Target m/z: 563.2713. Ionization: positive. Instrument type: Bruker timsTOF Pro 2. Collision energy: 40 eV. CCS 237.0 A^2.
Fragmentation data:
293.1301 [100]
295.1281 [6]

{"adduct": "[2M+Na]+", "formula": "C13H22N2O2S"}
